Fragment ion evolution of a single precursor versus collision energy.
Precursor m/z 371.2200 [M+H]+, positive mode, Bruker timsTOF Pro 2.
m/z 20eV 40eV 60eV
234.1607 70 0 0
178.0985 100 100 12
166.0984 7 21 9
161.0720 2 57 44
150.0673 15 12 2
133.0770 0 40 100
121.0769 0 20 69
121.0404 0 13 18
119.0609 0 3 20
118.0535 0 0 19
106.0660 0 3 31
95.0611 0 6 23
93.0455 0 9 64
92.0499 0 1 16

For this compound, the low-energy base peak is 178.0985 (C9H12N3O+) and the high-energy base peak is 133.0770 (C8H9N2+).
1. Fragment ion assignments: 234.1607 C13H20N3O+; 178.0985 C9H12N3O+; 166.0984 C8H12N3O+; 161.0720 C9H9N2O+; 150.0673 C7H8N3O+; 133.0770 C8H9N2+; 121.0769 C7H9N2+; 121.0404 C6H5N2O+
2. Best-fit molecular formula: C19H26N6O2
3. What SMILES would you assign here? Cc1cnc(C(=O)NCC2CC(=O)N(C(C)(C)C)C2c2cnn(C)c2)cn1
